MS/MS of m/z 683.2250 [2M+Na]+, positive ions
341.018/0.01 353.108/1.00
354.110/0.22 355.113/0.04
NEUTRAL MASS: 330.1180
FORMULA: C18H16F2N2O2
INSTRUMENT: Bruker timsTOF Pro 2
COLLISION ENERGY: 40 eV
CCS: 241.9
